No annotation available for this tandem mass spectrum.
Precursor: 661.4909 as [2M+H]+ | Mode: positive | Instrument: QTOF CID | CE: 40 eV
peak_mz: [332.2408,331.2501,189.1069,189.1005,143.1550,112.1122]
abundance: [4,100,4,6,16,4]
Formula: C19H30N4O
Smiles: C1CN(C(=O)NCC2Cc3ccccc3CN2)CCC1CCNC
Name: 4-[2-(methylamino)ethyl]-N-[(1,2,3,4-tetrahydroisoquinolin-3-yl)methyl]piperidine-1-carboxamide
